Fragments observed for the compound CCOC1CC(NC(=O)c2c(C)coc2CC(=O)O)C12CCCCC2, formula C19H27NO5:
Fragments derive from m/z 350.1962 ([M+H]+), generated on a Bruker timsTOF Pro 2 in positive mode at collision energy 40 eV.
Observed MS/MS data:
[67.054,3] (C5H7+) | [77.038,2] (C6H5+) | [79.054,12] (C6H7+) | [81.070,3] (C6H9+) | [85.065,2] (C5H9O+) | [93.070,16] (C7H9+) | [95.086,6] (C7H11+) | [121.029,10] (C7H5O2+) | [121.102,20] (C9H13+) | [123.044,7] (C7H7O2+) | [138.056,5] (C7H8NO2+) | [138.129,9] (C9H16N+) | [139.040,100] (C7H7O3+) | [149.024,5] (C8H5O3+)
